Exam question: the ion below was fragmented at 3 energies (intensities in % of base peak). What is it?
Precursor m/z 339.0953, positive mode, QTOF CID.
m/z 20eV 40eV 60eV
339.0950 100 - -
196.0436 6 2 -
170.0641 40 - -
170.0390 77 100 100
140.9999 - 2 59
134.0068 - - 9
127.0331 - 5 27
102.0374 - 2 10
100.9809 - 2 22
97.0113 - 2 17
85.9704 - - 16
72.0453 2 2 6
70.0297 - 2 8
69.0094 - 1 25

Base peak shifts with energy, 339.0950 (C14H19N4O2S2+) first, then 170.0390 (C6H8N3OS+) at the top of the ramp.
{"adduct": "[M+H]+", "fragments": "170.0641 C8H12NOS+; 170.0390 C6H8N3OS+; 127.0331 C5H7N2S+; 97.0113 C5H5S+; 69.0094 C2HN2O+", "formula": "C14H18N4O2S2", "smiles": "CCCc1nnc(NC(=O)N2CCOC(c3ccsc3)C2)s1"}
